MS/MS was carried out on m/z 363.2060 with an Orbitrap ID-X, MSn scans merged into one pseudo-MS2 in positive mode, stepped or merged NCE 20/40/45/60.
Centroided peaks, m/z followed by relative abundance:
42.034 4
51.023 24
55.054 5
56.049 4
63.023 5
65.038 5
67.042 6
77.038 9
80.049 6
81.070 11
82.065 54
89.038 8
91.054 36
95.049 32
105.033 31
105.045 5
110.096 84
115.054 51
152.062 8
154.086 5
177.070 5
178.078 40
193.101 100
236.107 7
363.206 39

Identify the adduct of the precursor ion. [M+H]+
If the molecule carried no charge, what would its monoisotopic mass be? 362.1994
Proposed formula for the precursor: C23H27N2O2+
Identify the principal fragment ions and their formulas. 193.101 C15H13+; 110.096 C7H12N+; 82.065 C5H8N+
Give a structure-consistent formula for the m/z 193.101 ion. C15H13+
Precursor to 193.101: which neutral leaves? C8H14N2O2
Which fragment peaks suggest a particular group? 91.054 = benzyl/tropylium, 77.038 = phenyl
Molecular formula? C23H26N2O2
How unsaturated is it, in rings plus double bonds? 12
Class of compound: Organoheterocyclic compounds > Tetrahydroisoquinolines > 1-phenyltetrahydroisoquinolines
Functional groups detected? tertiary amine; carbamate; benzene ring; piperidine
Canonical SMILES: O=C(OC1CN2CCC1CC2)N1CCc2ccccc2C1c1ccccc1
Proposed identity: Solifenacin
